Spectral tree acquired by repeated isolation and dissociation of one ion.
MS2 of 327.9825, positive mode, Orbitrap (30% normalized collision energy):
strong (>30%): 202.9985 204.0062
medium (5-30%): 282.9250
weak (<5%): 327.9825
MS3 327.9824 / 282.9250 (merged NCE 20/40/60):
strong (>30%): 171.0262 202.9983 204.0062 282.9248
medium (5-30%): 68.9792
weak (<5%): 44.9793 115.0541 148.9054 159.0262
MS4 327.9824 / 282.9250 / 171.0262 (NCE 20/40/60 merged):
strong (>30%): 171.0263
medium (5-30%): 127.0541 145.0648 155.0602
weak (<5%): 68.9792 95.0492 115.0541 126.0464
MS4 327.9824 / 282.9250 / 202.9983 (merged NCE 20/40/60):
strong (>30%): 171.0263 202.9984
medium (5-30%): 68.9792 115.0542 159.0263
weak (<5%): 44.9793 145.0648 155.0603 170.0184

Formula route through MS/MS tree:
C13H15BrNS2+, minus C2H7N gives C11H8BrS2+, minus BrH gives C11H7S2+
1. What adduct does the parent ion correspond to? [M+H]+
2. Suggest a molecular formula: C13H14BrNS2
3. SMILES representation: CN(C)Cc1ccccc1Sc1ccc(Br)s1
